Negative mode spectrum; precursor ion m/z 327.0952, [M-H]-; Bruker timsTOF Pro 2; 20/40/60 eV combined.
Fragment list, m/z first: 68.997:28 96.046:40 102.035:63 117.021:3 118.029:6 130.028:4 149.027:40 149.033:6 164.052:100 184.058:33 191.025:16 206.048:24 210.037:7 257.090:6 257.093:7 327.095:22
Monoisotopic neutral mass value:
328.1035
Which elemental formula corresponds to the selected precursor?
C15H14F3N2O3-
Assign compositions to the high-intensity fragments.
257.093 C14H13N2O3-; 210.037 C10H6F2NO2-; 206.048 C13H6N2O-; 184.058 C9H8F2NO-; 164.052 C9H7FNO-; 96.046 C5H6NO-; 68.997 CF3-
Deduce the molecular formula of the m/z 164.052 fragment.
C9H7FNO-
Mass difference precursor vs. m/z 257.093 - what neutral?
CHF3
Formula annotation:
C15H15F3N2O3
Calculate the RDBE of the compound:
8
Which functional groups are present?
methoxy; urea; benzene ring; furan; trifluoromethyl
Identity:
3-[(furan-2-yl)methyl]-1-[2,2,2-trifluoro-1-(4-methoxyphenyl)ethyl]urea
Enter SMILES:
COc1ccc(C(NC(=O)NCc2ccco2)C(F)(F)F)cc1
